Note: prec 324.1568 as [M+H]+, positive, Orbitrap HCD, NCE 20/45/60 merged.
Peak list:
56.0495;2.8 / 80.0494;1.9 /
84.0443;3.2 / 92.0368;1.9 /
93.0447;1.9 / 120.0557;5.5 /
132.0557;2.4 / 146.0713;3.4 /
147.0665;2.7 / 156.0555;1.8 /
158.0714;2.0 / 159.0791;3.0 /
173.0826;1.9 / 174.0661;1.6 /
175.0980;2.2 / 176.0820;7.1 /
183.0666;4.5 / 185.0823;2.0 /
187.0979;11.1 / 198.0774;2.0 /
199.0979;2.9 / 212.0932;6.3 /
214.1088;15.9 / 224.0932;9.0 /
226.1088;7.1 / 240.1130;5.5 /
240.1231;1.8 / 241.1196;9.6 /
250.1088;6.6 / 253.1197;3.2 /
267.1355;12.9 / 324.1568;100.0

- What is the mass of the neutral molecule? 323.1495
- Write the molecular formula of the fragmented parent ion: C16H18N7O+
- Key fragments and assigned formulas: 267.1355 C14H15N6+; 241.1196 C12H13N6+; 224.0932 C12H10N5+
- What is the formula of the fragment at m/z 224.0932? C12H10N5+
- The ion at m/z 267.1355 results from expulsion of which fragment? C2H3NO
- What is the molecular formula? C16H17N7O
- Total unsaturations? 12
- Functional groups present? lactam; aniline nitrogen; pyrazole
- Proposed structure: O=C1NCCC1n1cc(Nc2nccn3nc(C4CC4)cc23)cn1
